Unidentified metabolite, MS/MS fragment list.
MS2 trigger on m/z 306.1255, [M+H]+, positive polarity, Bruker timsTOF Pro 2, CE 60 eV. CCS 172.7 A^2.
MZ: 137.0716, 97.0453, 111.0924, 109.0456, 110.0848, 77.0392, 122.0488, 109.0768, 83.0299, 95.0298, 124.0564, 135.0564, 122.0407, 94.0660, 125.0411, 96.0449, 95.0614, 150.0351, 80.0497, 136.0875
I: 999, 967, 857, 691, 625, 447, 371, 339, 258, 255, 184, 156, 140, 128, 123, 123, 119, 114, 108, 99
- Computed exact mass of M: 305.1176
- Assign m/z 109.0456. C7H6F+
- Loss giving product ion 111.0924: C9H6FNO3
- Hallmark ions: 109.0456 = fluorobenzyl
- What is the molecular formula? C15H16FN3O3
- Give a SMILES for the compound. c1(C(=O)NC(C(=O)O)c2ccccc2F)c(C)nn(C)c1C
